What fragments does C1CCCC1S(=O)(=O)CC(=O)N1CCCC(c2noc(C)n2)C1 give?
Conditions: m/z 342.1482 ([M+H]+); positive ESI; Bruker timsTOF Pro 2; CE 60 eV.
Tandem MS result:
Big peaks:
126.1028 [C6H12N3+]
Mid-size peaks:
83.0608 [C4H7N2+]; 97.0767 [C5H9N2+]; 109.0768 [C6H9N2+]; 123.0923 [C7H11N2+]; 139.0872 [C7H11N2O+]; 168.1137 [C8H14N3O+]
Small peaks:
81.0450 [C4H5N2+]; 82.0656 [C5H8N+]; 84.0560; 84.0812 [C5H10N+]; 95.0605 [C5H7N2+]; 96.0569 [C4H6N3+]; 127.0866 [C6H11N2O+]
